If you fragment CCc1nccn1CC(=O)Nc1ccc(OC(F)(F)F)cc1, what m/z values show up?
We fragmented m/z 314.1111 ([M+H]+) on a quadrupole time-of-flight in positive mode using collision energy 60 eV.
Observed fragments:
109.0764 (1.00)
97.0765 (0.98)
82.0531 (0.59)
190.0479 (0.55)
77.0390 (0.33)
162.0289 (0.31)
81.0454 (0.25)
104.0500 (0.24)
95.0609 (0.15)
176.0325 (0.14)
95.0297 (0.14)
69.0454 (0.12)
CCS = 174.1
